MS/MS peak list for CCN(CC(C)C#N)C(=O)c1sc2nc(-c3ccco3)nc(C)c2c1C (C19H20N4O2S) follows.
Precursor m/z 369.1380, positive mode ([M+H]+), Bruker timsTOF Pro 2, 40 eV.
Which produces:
- abundant, over 30%: 229.043 [C12H9N2OS+] 230.052 [C12H10N2OS+] 257.039 [C13H9N2O2S+] 369.139 [C19H21N4O2S+]
- less abundant, 5 to 30%: 197.072 202.056 [C11H10N2S+] 244.067
- low abundance, up to 5%: 201.049 [C11H9N2S+]
Ion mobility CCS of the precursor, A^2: 189.5
